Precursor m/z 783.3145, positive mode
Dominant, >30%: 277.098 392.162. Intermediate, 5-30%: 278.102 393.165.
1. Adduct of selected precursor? [2M+H]+
2. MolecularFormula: C22H21N3O4
3. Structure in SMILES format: c1c(C(=O)N2CCC(C(=O)O)C2)c(-c2cccc(OC)c2)nn1-c1ccccc1
4. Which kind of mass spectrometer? Bruker timsTOF Pro 2
5. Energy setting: 40 eV
6. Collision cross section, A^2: 271.1
